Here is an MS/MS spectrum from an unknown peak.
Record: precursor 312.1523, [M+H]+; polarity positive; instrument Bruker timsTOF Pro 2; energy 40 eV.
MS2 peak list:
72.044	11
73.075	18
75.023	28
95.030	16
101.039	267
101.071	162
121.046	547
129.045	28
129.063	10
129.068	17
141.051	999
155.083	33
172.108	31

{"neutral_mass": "311.1445", "precursor_ion": "C15H20F2N3O2+", "fragments": "172.108 C7H14N3O2+; 155.083 C7H11N2O2+; 141.051 C8H7F2+; 101.071 C4H9N2O+; 101.039 C8H5+", "formula": "C15H19F2N3O2", "rdbe": "7", "groups": "amide; lactam; tertiary amine; benzene ring; piperazine; aryl fluoride", "smiles": "CC(c1cc(F)ccc1F)N(C)CC(=O)N1CCNC(=O)C1"}
